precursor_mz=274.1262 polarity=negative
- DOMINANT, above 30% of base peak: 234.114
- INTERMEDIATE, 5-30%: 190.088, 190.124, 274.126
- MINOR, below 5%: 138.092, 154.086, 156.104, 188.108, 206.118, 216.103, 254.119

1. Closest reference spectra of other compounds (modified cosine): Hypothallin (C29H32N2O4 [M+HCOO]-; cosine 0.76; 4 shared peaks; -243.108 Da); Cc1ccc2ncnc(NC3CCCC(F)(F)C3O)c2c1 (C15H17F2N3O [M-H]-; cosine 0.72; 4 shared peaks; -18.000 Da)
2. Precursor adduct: [M-H]-
3. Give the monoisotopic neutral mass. 275.1333
4. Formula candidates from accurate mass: C13H19F2NO3 (+0.6 ppm), C6H19F2N7OS (-1.9 ppm), C8H20ClF2N5O (+3.8 ppm), C11H19ClFN5 (+7.9 ppm), C11H18F5NO (+9.5 ppm); 16 CHNOPSFCl formulas within 10 ppm
5. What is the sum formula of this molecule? C13H19F2NO3
6. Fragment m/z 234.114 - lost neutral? F2H2
7. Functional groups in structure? carboxylic acid; amide; piperidine
8. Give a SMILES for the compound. CC1C(C(=O)N2CCCC(CCC(=O)O)C2)C1(F)F
9. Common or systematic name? rac-3-{1-[(1R,3S)-2,2-difluoro-3-methylcyclopropanecarbonyl]piperidin-3-yl}propanoic acid
10. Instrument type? Bruker timsTOF Pro 2
11. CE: 20/40/60 eV combined
12. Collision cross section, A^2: 172.7
